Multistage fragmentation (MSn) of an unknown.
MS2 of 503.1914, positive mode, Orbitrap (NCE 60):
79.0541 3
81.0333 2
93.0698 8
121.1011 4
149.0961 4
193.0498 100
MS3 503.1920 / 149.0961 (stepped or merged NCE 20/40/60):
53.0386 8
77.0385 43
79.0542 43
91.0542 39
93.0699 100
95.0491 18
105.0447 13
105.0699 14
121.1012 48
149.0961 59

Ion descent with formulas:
C26H31O10+, minus C16H18O9 gives C10H13O+
ADDUCT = [M+H-H2O]+
FORMULA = C26H32O11
CLASS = Saccharolipids
NAME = cypellocarpin C
SMILES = Cc1cc(=O)c2c(O)cc(OC3OC(COC(=O)C4=CCC(C(C)(C)O)CC4)C(O)C(O)C3O)cc2o1
